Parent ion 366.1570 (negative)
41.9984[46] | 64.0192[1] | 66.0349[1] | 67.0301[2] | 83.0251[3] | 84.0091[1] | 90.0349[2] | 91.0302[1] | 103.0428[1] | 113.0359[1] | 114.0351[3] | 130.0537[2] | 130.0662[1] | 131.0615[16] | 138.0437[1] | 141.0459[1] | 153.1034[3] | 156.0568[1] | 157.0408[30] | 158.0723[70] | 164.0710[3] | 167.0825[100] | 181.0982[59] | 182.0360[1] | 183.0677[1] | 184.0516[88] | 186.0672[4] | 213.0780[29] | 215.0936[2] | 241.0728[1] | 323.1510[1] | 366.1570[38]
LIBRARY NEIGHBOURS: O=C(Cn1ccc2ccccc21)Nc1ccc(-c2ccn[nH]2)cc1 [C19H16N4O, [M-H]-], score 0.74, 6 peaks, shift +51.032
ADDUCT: [M-H]-
NEUTRAL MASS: 367.1644
CANDIDATE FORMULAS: C19H21N5O3 (-0.4 ppm), C11H25N7O5S (+1.3 ppm), C14H22ClN9O (+1.9 ppm); 27 CHNOPSFCl formulas within 5 ppm
FORMULA: C19H21N5O3
SMILES: O=C(CN1C(=O)NC2(CCCCC2)C1=O)Nc1cccc(-c2cn[nH]c2)c1
INSTRUMENT: Orbitrap ID-X, MSn scans merged into one pseudo-MS2
COLLISION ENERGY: stepped or merged NCE 20/40/45/60
